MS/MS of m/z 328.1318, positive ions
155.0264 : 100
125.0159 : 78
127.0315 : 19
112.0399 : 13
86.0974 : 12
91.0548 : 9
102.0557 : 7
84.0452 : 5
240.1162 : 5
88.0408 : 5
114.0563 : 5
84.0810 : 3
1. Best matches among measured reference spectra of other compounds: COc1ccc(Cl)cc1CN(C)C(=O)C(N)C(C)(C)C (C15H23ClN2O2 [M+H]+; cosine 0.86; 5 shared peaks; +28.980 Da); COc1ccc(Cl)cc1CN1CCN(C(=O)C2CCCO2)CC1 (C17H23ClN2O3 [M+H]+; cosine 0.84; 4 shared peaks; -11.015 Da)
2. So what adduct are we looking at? [M+H]+
3. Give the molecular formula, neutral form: C16H22ClNO4
4. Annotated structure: C(=O)(O)CCN(CC(C)C)C(=O)COc1cccc(Cl)c1C
5. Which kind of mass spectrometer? Bruker timsTOF Pro 2
6. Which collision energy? 40 eV
7. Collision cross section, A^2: 179.3
